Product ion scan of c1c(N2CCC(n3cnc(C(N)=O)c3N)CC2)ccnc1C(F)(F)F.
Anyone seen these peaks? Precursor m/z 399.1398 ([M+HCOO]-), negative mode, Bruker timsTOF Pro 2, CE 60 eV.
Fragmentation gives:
108.0214 <9>
125.0466 <32> = C4H5N4O-
161.0332 <100> = C6H4F3N2-
CCS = 191.6
